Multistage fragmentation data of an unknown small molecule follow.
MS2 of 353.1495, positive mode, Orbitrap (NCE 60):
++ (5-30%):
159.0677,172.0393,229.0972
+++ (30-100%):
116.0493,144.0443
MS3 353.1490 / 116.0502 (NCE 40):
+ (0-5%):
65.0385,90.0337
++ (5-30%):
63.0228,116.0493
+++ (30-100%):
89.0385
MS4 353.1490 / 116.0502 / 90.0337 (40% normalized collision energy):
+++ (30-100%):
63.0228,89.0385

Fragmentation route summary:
C20H21N2O4+, minus C12H15NO4 gives C8H6N+, minus C2H2 gives C6H4N+
Q: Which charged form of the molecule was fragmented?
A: [M+H]+
Q: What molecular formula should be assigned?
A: C20H20N2O4
Q: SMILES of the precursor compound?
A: COc1ccccc1OCCN(C)C(=O)c1cc(=O)[nH]c2ccccc12
Q: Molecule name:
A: N-[2-(2-methoxyphenoxy)ethyl]-N-methyl-2-oxo-1,2-dihydroquinoline-4-carboxamide
